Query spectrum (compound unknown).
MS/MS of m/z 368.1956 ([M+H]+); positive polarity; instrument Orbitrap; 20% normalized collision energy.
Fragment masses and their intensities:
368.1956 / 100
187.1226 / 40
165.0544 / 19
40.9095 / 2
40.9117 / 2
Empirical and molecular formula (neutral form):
C21H25N3O3
Molecular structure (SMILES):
CCCn1c(C(C)NC(=O)c2ccc(OC)c(OC)c2)nc2ccccc21
